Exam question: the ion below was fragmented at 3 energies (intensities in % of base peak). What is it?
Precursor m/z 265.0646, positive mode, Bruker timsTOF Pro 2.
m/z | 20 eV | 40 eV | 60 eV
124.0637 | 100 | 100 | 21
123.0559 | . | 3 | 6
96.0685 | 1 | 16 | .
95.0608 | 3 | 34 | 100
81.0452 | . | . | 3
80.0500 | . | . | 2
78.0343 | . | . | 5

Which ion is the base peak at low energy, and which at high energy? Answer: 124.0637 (C6H8N2O+) and 95.0608 (C5H7N2+), respectively.
Q: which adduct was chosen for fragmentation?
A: [M+H]+
Q: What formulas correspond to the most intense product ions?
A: 124.0637 C6H8N2O+; 96.0685 C5H8N2+; 95.0608 C5H7N2+
Q: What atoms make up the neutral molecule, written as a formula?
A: C12H12N2O3S
Q: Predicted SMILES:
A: Cc1ccc(NS(=O)(=O)c2ccccc2)c(O)n1
